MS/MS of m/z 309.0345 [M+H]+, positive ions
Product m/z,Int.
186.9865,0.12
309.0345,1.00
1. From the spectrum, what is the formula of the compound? C12H13BrN4O
2. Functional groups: amide; pyridine; pyrazole; aryl bromide
3. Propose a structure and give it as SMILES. Cc1nn(CC(=O)Nc2cccnc2)c(C)c1Br
4. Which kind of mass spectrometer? Orbitrap ID-X
5. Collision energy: 15% (normalized)
